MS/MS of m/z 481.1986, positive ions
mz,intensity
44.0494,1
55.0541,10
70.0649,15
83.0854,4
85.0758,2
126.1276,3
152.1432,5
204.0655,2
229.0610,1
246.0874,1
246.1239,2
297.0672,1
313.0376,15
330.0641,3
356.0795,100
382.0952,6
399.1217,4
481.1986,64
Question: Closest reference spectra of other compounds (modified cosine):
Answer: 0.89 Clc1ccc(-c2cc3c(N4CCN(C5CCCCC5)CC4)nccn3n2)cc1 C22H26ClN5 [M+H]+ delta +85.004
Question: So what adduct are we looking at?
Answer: [M+H]+
Question: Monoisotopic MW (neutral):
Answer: 480.1928
Question: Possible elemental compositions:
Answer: C16H35ClF2N6O2S2 (-1.3 ppm), C16H37N2O10PS (+1.4 ppm), C26H29ClN4O3 (-3.1 ppm), C18H38ClFN2O5S2 (+3.9 ppm), C17H38FN2O6PS2 (+4.2 ppm); 149 CHNOPSFCl formulas within 5 ppm
Question: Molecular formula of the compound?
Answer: C26H29ClN4O3
Question: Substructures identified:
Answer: ester, methoxy, tertiary amine, benzene ring, piperazine, pyrimidine, aryl chloride
Question: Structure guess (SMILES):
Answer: COC(=O)c1ccc2c(=O)n(-c3ccc(Cl)cc3)c(N3CCN(C4CCCCC4)CC3)nc2c1
Question: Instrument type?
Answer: Orbitrap ID-X, MSn scans merged into one pseudo-MS2
Question: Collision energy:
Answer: NCE 20/40/45/60 merged
